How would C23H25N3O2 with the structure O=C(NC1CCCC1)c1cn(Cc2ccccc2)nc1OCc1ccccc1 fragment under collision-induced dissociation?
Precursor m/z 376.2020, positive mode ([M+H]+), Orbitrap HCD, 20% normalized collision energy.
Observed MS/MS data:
+++ over 30%: 376.202 [C23H26N3O2+] 309.124 265.133 [C17H17N2O+] 91.054 [C7H7+]
++ 5 to 30%: 291.113 [C18H15N2O2+] 290.129 [C18H16N3O+] 201.066 [C11H9N2O2+] 181.101 123.018
+ up to 5%: 176.143
